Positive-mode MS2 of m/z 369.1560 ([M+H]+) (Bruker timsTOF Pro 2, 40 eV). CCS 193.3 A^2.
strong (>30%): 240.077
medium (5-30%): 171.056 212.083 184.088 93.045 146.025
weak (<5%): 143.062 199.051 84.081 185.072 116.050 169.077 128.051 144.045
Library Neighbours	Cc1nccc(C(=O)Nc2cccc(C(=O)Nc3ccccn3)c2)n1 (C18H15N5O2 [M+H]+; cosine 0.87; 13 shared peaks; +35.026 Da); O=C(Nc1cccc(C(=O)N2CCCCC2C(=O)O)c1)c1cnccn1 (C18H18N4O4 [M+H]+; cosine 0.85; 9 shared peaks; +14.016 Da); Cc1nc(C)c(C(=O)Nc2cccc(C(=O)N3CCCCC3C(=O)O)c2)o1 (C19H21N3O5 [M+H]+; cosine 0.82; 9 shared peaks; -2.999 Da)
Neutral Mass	368.1485
Candidate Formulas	C19H20N4O4 (+0.7 ppm), C18H25ClN2O4 (-4.2 ppm), C11H24F4N4O3S (-4.9 ppm), C11H22ClF5N6 (-7.4 ppm); 85 CHNOPSFCl formulas within 10 ppm
Formula	C19H20N4O4
Precursor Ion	C19H21N4O4+
Smiles	Cc1nccc(C(=O)Nc2cccc(C(=O)N3CCCCC3C(=O)O)c2)n1
